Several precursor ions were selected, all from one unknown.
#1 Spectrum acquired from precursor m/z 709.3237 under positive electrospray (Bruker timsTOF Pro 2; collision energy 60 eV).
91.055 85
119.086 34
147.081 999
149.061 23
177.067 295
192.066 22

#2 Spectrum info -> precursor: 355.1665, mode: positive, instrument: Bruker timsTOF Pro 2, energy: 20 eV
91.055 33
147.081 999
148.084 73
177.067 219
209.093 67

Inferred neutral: 354.1582 from 709.3237 as [2M+H]+, 354.1592 from 355.1665 as [M+H]+
Candidate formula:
C20H22N2O4
List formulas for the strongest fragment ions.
from the [M+H]+ precursor, 209.093 C10H13N2O3+, 177.067 C9H9N2O2+, 147.081 C10H11O+, 91.055 C7H7+
What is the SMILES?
COC(=O)c1cccc(CNC(=O)NC2CC(C)Oc3ccccc32)c1
Any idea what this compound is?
methyl 3-[({[(2R,4R)-2-methyl-3,4-dihydro-2H-1-benzopyran-4-yl]carbamoyl}amino)methyl]benzoate
